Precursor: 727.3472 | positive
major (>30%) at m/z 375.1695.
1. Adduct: [2M+Na]+
2. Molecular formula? C21H24N2O3
3. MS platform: Bruker timsTOF Pro 2
4. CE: 20 eV
5. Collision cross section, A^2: 269.9
